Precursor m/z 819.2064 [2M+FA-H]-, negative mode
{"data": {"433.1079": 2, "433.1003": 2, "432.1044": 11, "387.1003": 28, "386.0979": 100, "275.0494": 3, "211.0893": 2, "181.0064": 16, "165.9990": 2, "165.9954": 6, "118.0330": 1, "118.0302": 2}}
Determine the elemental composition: C19H18FN3O3S. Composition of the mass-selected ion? C39H37F2N6O8S2-. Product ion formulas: 386.0979 C19H17FN3O3S-. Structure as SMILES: N#Cc1ccc(S(=O)(=O)N2CCC(C(=O)Nc3ccc(F)cc3)CC2)cc1. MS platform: Bruker timsTOF Pro 2. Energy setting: 20/40/60 eV combined. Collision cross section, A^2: 268.5.
